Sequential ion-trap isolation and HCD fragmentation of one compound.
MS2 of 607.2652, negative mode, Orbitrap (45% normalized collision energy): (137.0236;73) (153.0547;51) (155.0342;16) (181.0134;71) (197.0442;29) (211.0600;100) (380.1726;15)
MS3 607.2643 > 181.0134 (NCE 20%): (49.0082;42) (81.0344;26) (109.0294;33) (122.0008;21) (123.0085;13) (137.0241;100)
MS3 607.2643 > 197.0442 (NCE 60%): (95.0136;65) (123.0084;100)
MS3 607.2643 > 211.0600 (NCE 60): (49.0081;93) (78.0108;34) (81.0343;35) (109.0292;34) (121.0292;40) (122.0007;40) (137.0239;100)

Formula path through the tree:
C33H39N2O9- -(C24H30N2O4)-> C9H9O5-
C33H39N2O9- -(C23H28N2O4)-> C10H11O5-
{"adduct": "[M-H]-", "formula": "C33H40N2O9", "smiles": "COC(=O)C1C2CC3c4[nH]c5cc(OC)ccc5c4CCN3CC2CC(OC(=O)c2cc(OC)c(OC)c(OC)c2)C1OC", "name": "reserpine"}
